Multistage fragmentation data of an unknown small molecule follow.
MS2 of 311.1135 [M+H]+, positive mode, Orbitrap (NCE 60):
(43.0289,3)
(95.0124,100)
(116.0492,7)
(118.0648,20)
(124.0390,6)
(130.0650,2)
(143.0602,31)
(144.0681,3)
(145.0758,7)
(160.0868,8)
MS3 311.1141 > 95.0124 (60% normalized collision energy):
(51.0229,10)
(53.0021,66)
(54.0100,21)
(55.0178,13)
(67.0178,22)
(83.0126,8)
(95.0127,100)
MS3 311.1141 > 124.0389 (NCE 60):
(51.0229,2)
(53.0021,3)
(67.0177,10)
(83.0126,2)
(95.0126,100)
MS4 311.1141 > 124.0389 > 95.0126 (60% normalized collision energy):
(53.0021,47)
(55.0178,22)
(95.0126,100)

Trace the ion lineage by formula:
C16H15N4O3+ -(C11H12N4O)-> C5H3O2+
C16H15N4O3+ -(C10H9N3O)-> C6H6NO2+ -(CH3N)-> C5H3O2+
formula: C16H14N4O3
smiles: O=C(CNC(=O)c1ccco1)NN=Cc1c[nH]c2ccccc12
